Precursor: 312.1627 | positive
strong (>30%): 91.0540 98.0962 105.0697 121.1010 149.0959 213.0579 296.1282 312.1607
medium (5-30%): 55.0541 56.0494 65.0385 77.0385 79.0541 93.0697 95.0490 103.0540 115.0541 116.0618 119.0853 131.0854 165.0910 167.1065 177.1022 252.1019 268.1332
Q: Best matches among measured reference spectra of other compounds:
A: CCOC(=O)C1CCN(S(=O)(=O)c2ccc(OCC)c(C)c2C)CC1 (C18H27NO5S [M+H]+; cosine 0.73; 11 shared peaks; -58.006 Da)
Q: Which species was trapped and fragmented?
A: [M+H]+
Q: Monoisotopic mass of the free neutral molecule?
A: 311.1555
Q: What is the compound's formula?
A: C16H25NO3S
Q: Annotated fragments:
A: 213.0579 C10H13O3S+, 149.0959 C10H13O+, 98.0962 C6H12N+
Q: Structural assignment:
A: COc1c(C)cc(S(=O)(=O)N2CCCCCC2)c(C)c1C
Q: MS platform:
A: Orbitrap ID-X, MSn scans merged into one pseudo-MS2
Q: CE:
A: merged NCE 20/30/40/60
